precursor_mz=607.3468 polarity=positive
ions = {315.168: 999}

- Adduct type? [2M+Na]+
- Chemical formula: C16H24N2O3
- Precursor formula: C32H48N4NaO6+
- MS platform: Bruker timsTOF Pro 2
- Which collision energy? 20 eV
- Collision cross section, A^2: 237.2
